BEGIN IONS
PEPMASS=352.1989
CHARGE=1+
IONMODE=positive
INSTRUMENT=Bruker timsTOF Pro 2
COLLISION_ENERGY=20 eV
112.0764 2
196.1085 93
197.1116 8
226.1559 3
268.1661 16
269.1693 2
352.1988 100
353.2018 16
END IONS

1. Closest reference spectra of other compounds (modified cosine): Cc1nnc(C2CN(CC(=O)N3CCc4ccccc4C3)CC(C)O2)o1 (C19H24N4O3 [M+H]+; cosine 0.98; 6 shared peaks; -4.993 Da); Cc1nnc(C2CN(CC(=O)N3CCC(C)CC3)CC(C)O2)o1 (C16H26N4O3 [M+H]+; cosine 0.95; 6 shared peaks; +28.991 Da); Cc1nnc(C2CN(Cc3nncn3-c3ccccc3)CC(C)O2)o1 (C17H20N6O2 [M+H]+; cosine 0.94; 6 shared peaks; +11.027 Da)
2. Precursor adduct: [M+H]+
3. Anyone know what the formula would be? C16H25N5O4
4. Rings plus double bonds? 7
5. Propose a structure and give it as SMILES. CC(=O)N1CCN(C(=O)CN2CC(C)OC(c3nc(C)no3)C2)CC1
